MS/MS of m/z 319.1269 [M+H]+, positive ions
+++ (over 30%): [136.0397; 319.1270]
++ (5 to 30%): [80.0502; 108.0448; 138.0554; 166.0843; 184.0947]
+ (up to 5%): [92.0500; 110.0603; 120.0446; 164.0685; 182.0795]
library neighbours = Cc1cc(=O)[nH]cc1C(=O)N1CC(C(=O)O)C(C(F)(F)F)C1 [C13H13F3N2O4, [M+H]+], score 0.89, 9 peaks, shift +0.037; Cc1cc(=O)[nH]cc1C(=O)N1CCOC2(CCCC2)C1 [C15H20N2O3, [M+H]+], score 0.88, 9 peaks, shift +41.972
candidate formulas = C14H17F3N2O3 (+1.6 ppm), C17H19FN2OS (-1.9 ppm), C17H16F2N2O2 (+5.2 ppm); 56 CHNOPSFCl formulas within 10 ppm
formula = C14H17F3N2O3
fragments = 184.0947 C7H13F3NO+, 166.0843 C7H11F3N+, 138.0554 C7H8NO2+, 136.0397 C7H6NO2+, 108.0448 C6H6NO+
smiles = Cc1cc(=O)[nH]cc1C(=O)N1CCC(CO)(C(F)(F)F)CC1
name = 5-[4-(hydroxymethyl)-4-(trifluoromethyl)piperidine-1-carbonyl]-4-methyl-1,2-dihydropyridin-2-one
instrument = Bruker timsTOF Pro 2
collision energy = stepped 20/40/60 eV
ccs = 173.2
